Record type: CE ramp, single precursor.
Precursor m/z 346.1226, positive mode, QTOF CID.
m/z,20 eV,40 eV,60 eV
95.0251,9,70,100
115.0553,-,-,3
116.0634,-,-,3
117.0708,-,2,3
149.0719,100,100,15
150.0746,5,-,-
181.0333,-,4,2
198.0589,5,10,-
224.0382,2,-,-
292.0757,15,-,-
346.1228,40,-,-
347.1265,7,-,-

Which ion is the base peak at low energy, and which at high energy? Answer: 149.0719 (C8H9N2O+) and 95.0251 (C4H3N2O+), respectively.
What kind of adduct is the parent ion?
[M+H]+
Identify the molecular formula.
C17H19N3O3S
What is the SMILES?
c1cccc2c1C(CNC(=O)c1cnn(C3CCC3)c1)CS2(=O)=O
